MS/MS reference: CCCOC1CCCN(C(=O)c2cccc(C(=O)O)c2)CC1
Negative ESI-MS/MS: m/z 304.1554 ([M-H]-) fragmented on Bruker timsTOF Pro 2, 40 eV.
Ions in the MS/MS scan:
77.040 (40) [C6H5-] 120.046 (999) [C7H6NO-] 162.092 (149) [C10H12NO-] 190.087 (587) [C11H12NO2-] 200.109 (50) [C13H14NO-]
